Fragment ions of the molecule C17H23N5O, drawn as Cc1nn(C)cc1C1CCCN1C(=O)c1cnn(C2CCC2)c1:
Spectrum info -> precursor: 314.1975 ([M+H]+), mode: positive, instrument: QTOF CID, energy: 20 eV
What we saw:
149.0714	100	C8H9N2O+
314.1993	76	C17H24N5O+
164.0817	9	C8H10N3O+
218.1309	7	C12H16N3O+
150.0687	5	C7H8N3O+
149.1068	3	C9H13N2+
220.1823	2
